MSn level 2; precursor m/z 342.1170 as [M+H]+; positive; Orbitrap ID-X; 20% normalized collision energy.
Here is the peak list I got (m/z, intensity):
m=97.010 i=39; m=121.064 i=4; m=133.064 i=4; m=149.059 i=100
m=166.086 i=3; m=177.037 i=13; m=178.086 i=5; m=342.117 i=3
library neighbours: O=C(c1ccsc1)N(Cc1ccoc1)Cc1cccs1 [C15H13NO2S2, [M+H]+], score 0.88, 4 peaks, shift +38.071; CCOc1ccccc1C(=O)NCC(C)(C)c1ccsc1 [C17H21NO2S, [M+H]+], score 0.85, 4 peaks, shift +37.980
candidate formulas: C10H21FN5O3PS (+3.1 ppm), C19H19NO3S (+3.4 ppm), C15H19NO8 (-3.9 ppm), C9H17F2N7O3S (+4.6 ppm); 33 CHNOPSFCl formulas within 5 ppm
formula: C19H19NO3S
fragments: 178.086 C10H12NO2+; 177.037 C10H9OS+; 149.059 C9H9O2+; 121.064 C8H9O+; 97.010 C5H5S+
smiles: CCOc1ccccc1C(=O)N(Cc1ccoc1)Cc1cccs1
